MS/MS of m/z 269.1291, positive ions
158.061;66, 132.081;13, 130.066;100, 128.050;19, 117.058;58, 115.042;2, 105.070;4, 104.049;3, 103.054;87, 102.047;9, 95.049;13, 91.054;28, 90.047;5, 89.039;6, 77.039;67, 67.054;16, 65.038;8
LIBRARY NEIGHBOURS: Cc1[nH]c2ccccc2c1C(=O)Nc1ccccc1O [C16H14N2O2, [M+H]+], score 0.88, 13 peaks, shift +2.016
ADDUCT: [M+H]+
CANDIDATE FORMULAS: C16H16N2O2 (+2.4 ppm), C8H20N4O4S (+4.8 ppm), C9H13FN8O (+8.2 ppm); 19 CHNOPSFCl formulas within 10 ppm
FORMULA: C16H16N2O2
PRECURSOR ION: C16H17N2O2+
FRAGMENTS: 158.061 C10H8NO+; 130.066 C9H8N+; 128.050 C9H6N+; 117.058 C8H7N+; 77.039 C6H5+
DIAGNOSTIC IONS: 130.066 = indolylmethyl (quinolinium); 77.039 = phenyl
NAME: N-[2-(furan-2-yl)ethyl]-1-methyl-1H-indole-3-carboxamide
SMILES: Cn1cc(C(=O)NCCc2ccco2)c2ccccc21
INSTRUMENT: Bruker timsTOF Pro 2
COLLISION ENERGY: 60 eV
CCS: 160.2
